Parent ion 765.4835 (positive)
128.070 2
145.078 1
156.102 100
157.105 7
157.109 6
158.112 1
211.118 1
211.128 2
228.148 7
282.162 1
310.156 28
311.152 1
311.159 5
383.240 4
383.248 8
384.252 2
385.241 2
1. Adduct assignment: [2M+H]+
2. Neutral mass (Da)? 382.2369
3. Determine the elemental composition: C22H30N4O2
4. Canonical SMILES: CCN(CC)C(=O)CCC(=O)N1CCCCC1c1nc(-c2ccccc2)c[nH]1
5. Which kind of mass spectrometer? Bruker timsTOF Pro 2
6. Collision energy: 60 eV
7. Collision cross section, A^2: 280.9
